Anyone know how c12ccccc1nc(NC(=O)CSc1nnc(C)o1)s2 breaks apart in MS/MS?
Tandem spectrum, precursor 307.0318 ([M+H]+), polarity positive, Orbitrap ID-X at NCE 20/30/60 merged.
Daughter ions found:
115.050 57
151.032 100
157.006 46
167.994 20
191.027 17
223.000 21
265.022 26
307.032 22
